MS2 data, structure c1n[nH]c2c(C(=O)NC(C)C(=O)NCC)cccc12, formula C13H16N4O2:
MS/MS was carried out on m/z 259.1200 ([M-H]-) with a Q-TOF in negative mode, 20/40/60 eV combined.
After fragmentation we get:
M/Z: 116.0379 117.0460 141.0667 142.0410 143.0615 160.0512 186.0671 188.0830 214.0623 241.1102 259.1205
Rel. Int.: 24 536 76 57 38 24 40 269 123 52 999
Collision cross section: 158.9
